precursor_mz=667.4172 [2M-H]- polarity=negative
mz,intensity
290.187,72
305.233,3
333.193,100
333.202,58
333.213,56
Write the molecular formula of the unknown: C16H26N6O2
Structure, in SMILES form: O=C(CC1CCCCC1)NC1CCC(C(=O)Nc2nnn[nH]2)CC1
Instrument: Bruker timsTOF Pro 2
CE: 40 eV
CCS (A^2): 266.0
